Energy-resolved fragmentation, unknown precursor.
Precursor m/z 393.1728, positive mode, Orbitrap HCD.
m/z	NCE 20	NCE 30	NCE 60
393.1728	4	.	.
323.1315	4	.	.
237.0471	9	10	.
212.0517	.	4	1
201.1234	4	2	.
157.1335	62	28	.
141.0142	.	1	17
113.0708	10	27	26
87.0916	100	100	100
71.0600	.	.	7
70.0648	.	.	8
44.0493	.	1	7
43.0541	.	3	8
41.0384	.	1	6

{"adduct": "[M+H]+", "fragments": "157.1335 C8H17N2O+; 113.0708 C5H9N2O+; 87.0916 C4H11N2+", "formula": "C19H22F2N4O3", "smiles": "CC(C)C(=O)N1CCN(C(=O)NCc2cc(-c3ccc(F)cc3F)on2)CC1"}
